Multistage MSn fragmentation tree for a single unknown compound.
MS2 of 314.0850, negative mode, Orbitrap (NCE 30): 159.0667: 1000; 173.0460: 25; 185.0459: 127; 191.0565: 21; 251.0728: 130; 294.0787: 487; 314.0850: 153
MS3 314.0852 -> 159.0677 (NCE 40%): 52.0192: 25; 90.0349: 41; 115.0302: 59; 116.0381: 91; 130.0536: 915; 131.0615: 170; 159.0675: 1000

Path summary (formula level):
C15H10F2N5O- -(C7H3F2NO)-> C8H7N4-
{"adduct": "[M-H]-", "formula": "C15H11F2N5O", "smiles": "O=C(Cc1nc(-c2ccccn2)n[nH]1)Nc1cc(F)ccc1F", "name": "N-(2,5-DIFLUOROPHENYL)-2-[3-(PYRIDIN-2-YL)-1H-1,2,4-TRIAZOL-5-YL]ACETAMIDE"}
